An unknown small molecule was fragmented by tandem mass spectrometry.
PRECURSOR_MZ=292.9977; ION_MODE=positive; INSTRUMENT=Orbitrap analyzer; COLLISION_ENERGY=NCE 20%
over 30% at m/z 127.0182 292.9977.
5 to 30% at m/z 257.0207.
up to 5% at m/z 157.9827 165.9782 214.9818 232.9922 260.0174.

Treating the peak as [M+H]+ leaves a neutral of 292.9977 - 1.0073 = 291.9904 Da.
Even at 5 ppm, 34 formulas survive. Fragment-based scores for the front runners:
C15H4ClF3O +0.5 ppm, 80%
C8H6F2N4O2S2 +1.4 ppm, 72%
C7H8ClF3N2O3S +2.7 ppm, 98%
C13H9ClN2S2 +2.9 ppm, 96%
C11H11ClFO2PS +4.9 ppm, 93%
Parsimony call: C13H9ClN2S2 (+2.9 ppm, RDBE 10) beats C7H8ClF3N2O3S, which covers the fragments equally but needs more heteroatom kinds.
Sub-formulas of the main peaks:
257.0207 C13H9N2S2+, loss of hydrogen chloride (ClH)
165.9782 C7H4NS2+, loss of C6H6ClN
157.9827 C6H5ClNS+, loss of C7H5NS
127.0182 C6H6ClN+, loss of C7H4NS2
Fragment-to-structure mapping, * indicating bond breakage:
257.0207 *c1cc(N)ccc1Sc1nc2ccccc2s1
165.9782 *Sc1nc2ccccc2s1
157.9827 *Sc1ccc(N)cc1Cl
127.0182 *c1ccc(N)cc1Cl
Verdict: Nc1ccc(Sc2nc3ccccc3s2)c(Cl)c1 (formula C13H9ClN2S2).
